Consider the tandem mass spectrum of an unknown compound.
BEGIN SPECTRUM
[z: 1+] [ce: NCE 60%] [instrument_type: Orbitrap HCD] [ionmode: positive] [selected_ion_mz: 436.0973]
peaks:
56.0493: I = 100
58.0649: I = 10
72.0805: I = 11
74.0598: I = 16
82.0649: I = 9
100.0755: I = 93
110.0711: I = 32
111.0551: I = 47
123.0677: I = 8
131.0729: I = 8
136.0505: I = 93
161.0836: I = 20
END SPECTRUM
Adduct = [M+H]+
Formula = C18H22BrN5O3
Name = Rabusertib
Smiles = Cc1cnc(NC(=O)Nc2cc(Br)c(C)cc2OCC2CNCCO2)cn1
